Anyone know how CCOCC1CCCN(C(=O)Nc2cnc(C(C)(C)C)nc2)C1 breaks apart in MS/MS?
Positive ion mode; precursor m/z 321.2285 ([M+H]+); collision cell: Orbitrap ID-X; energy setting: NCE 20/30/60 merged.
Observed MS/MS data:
(44.0493,4)  (57.0696,8)  (98.0961,5)  (122.0344,6)  (135.0549,4)  (137.0705,6)  (144.1382,38)  (148.0501,3)  (153.0655,4)  (162.0659,6)  (163.0736,28)  (178.0974,100)  (222.1237,4)  (278.1868,4)  (321.2286,59)
